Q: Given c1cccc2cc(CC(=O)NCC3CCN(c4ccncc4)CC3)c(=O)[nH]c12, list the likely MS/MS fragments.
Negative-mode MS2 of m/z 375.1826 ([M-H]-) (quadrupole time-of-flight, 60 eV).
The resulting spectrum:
158.0619 100 C10H8NO-
130.0663 23 C9H8N-
184.0411 18 C11H6NO2-
157.0530 15
156.0456 5 C10H6NO-
183.0562 4 C11H7N2O-
195.0561 3 C12H7N2O-
182.0480 3 C11H6N2O-
116.0491 2 C8H6N-
Ion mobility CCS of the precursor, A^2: 193.1
